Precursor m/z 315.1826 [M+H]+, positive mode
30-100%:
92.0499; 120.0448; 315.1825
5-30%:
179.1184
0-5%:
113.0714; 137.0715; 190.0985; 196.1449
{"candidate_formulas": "C11H28Cl2N6 (+0.2 ppm), C17H22N4O2 (+3.3 ppm), C13H28ClFN2O3 (-6.1 ppm), C12H20F2N8 (-8.2 ppm), C10H27FN6S2 (+9.7 ppm); 27 CHNOPSFCl formulas within 10 ppm", "formula": "C17H22N4O2", "precursor_ion": "C17H23N4O2+", "fragments": "196.1449 C10H18N3O+; 179.1184 C10H15N2O+; 120.0448 C7H6NO+; 92.0499 C6H6N+", "smiles": "CCc1nnc(CC2CCC(NC(=O)c3cnccc3C)C2)o1", "instrument": "Bruker timsTOF Pro 2", "collision_energy": "20/40/60 eV combined", "ccs": "176.4"}
